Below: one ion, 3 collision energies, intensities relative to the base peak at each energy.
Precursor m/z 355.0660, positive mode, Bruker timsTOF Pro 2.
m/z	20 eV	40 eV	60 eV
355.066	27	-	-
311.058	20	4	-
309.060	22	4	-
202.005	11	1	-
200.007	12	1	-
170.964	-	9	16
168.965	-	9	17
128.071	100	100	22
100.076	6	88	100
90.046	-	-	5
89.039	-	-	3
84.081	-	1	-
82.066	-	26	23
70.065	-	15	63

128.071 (C6H10NO2+) rules the low-energy spectrum, and 100.076 (C5H10NO+) rules the high-energy one.
{"adduct": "[M+H]+", "fragments": "309.060 C14H18BrN2O+; 200.007 C8H11BrN+; 168.965 C7H6Br+; 128.071 C6H10NO2+; 100.076 C5H10NO+; 82.066 C5H8N+; 70.065 C4H8N+", "formula": "C15H19BrN2O3", "smiles": "CN(Cc1ccccc1Br)C(=O)CN1CCCC1C(=O)O"}
